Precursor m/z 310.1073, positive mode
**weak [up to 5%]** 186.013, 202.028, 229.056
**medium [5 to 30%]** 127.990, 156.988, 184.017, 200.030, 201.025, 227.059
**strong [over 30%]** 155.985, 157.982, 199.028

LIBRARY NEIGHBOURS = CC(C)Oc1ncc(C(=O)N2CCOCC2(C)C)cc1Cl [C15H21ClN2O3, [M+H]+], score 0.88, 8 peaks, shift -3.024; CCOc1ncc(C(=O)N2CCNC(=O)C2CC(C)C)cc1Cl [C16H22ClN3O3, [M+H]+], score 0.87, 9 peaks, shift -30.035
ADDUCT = [M+H]+
CANDIDATE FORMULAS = C13H16ClN5O2 (+2.5 ppm), C19H16FNS (+4.1 ppm), C10H19F4NO3S (-7.0 ppm), C8H18F3N3O4S (+9.7 ppm); 47 CHNOPSFCl formulas within 10 ppm
FORMULA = C13H16ClN5O2
PRECURSOR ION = C13H17ClN5O2+
FRAGMENTS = 199.028 C8H8ClN2O2+; 184.017 C8H7ClNO2+; 155.985 C6H3ClNO2+
SMILES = CCOc1ncc(C(=O)NCCn2cnnc2C)cc1Cl
INSTRUMENT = Bruker timsTOF Pro 2
COLLISION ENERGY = 40 eV
CCS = 176.8
